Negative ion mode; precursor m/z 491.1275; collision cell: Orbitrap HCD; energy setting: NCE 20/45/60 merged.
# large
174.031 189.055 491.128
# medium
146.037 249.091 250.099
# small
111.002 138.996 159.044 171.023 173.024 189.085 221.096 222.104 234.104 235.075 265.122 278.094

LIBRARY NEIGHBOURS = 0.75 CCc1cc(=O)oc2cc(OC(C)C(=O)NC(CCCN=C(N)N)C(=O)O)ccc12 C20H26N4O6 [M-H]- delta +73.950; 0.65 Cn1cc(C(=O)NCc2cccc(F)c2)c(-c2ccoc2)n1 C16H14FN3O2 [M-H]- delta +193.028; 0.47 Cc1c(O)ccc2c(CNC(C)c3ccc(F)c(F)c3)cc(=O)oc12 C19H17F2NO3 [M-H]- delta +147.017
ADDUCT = [M-H]-
NEUTRAL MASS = 492.1355
CANDIDATE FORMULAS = C26H24N2O6S (-1.5 ppm), C12H24F4N4O12 (+4.2 ppm), C14H21F5N8O4S (+4.3 ppm); 235 CHNOPSFCl formulas within 5 ppm
FORMULA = C26H24N2O6S
FRAGMENTS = 146.037 C9H6O2-
SMILES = COC(=O)c1sc(N2C(=O)C(=O)C(=C(O)c3ccc(OC)c(C)c3)C2c2ccc(C)cc2)nc1C
